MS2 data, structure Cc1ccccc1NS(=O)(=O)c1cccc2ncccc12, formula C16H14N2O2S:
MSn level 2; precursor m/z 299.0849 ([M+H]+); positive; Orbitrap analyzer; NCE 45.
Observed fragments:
# small peaks
106.0648 [C7H8N+]
# mid-size peaks
105.0570 [C7H7N+]
# big peaks
107.0726 [C7H9N+], 129.0569 [C9H7N+]
